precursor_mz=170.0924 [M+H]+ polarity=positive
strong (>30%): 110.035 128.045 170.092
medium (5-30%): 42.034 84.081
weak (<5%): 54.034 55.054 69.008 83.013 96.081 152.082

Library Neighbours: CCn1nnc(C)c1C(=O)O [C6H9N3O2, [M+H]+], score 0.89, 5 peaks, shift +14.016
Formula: C7H11N3O2
Smiles: c1(C)c(C(=O)O)nnn1C(C)C
Instrument: Orbitrap ID-X
Collision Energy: NCE 20%
